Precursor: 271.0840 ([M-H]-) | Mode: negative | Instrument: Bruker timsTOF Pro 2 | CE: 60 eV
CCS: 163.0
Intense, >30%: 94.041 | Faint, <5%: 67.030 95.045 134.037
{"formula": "C13H12N4O3", "fragments": "134.037 C6H4N3O-; 94.041 C4H4N3-", "smiles": "C(Cc1cccc([N+](=O)[O-])c1)C(=O)Nc1cnccn1"}
